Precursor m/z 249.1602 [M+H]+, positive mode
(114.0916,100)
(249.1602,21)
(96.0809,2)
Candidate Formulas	C14H20N2O2 (+1.8 ppm), C12H25O3P (-4.9 ppm), C9H21ClN6 (+5.2 ppm); 7 CHNOPSFCl formulas within 10 ppm
Formula	C14H20N2O2
Fragments	114.0916 C6H12NO+
Rdbe	6
Smiles	c1cccc(NC(=O)CCN2CCC(O)CC2)c1
Instrument	Bruker timsTOF Pro 2
Collision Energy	20/40/60 eV combined
Ccs	161.6
